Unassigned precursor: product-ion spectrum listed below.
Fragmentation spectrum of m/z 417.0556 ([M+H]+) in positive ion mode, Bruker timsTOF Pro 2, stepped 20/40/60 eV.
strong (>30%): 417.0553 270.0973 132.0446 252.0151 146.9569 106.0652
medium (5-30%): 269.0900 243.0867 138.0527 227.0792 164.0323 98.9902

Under [M+H]+, neutral M equals 417.0556 - 1.0073 = 416.0483 Da.
There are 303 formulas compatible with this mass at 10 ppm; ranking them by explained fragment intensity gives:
C13H12F4N2O9 +1.0 ppm, 100%
C14H16F4N2O4S2 -1.1 ppm, 100%
C17H15F3N2O3S2 +1.7 ppm, 100%
Fragment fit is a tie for C17H15F3N2O3S2 and C13H12F4N2O9. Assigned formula C17H15F3N2O3S2 (+1.7 ppm, RDBE 10).
My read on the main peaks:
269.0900 C13H12F3N2O+, loss of C4H4O2S2
252.0151 C11H10NO2S2+, loss of C6H6F3NO
227.0792 C11H10F3N2+, loss of C6H6O3S2
164.0323 C6H5F3NO+, loss of C11H11NO2S2
146.9569 C4H3O2S2+, loss of C13H13F3N2O
138.0527 C5H7F3N+, loss of C12H9NO3S2
132.0446 C8H6NO+, loss of C9H10F3NO2S2
106.0652 C7H8N+, loss of C10H8F3NO3S2
Identified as N-(prop-2-yn-1-yl)-2-[4-(thiophene-2-sulfonamido)phenyl]-N-(2,2,2-trifluoroethyl)acetamide (C17H15F3N2O3S2); SMILES: C#CCN(CC(F)(F)F)C(=O)Cc1ccc(NS(=O)(=O)c2cccs2)cc1
